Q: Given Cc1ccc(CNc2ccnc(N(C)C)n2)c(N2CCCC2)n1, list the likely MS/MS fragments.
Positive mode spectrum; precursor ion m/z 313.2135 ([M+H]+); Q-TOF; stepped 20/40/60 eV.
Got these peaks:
m/z 77.039 <60> 79.055 <67> 106.066 <245> 139.098 <28> 145.076 <22> 147.092 <20> 160.100 <29> 173.108 <31> 175.123 <999> 313.214 <114>
Ion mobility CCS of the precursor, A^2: 181.9
